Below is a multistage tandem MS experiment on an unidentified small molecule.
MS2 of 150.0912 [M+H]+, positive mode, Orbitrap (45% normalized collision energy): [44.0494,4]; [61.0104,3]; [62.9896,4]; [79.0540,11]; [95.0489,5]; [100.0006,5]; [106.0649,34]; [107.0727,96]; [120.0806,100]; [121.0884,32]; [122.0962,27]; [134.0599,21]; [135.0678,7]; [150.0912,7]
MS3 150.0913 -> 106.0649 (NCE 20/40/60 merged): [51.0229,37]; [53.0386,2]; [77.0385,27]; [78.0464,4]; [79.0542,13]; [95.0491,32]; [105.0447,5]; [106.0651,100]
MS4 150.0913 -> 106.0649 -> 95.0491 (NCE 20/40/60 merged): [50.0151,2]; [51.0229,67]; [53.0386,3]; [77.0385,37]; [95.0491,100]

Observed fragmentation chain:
C9H12NO+ -(C2H4O)-> C7H8N+
- Molecular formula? C9H11NO
- State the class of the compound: Benzene and substituted derivatives / Benzoyl derivatives
- Title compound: 4-(DIMETHYLAMINO)BENZALDEHYDE
- What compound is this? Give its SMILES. CN(C)c1ccc(C=O)cc1
